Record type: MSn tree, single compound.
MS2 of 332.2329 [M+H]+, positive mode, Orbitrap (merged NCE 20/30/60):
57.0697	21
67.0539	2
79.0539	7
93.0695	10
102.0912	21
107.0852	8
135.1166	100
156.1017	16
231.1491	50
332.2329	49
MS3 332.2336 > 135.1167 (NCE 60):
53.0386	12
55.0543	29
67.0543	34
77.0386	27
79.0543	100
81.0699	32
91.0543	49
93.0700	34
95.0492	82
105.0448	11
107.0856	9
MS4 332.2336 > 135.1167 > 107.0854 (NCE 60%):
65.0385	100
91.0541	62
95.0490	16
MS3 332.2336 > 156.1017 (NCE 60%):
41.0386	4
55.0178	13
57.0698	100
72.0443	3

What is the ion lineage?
C19H30N3O2+ -(C9H15N3O2)-> C10H15+ -(C2H4)-> C8H11+
Q: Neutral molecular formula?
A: C19H29N3O2
Q: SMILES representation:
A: CC(C)(C)C(=O)NCCc1nc(C23CC4CC(CC(C4)C2)C3)no1
